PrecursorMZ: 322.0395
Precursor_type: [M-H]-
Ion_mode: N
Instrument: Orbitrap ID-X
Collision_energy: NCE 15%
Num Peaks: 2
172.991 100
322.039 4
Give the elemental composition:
C14H13NO6S
Peak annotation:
172.991 C6H5O4S-
Which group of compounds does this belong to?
Benzenesulfonamides
Record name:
PS10
Write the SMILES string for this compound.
O=S(=O)(c1ccc(O)cc1O)N1Cc2cc(O)cc(O)c2C1
